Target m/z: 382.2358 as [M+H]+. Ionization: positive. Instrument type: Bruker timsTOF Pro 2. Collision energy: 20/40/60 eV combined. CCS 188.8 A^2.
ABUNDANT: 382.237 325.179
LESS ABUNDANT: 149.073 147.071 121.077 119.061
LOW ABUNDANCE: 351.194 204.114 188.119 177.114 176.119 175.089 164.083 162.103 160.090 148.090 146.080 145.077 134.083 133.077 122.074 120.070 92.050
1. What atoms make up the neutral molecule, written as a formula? C20H27N7O
2. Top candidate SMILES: C1C(c2ccnc(N)n2)CCCN1C(=O)c1ccnc(N2CCN(C)CC2)c1
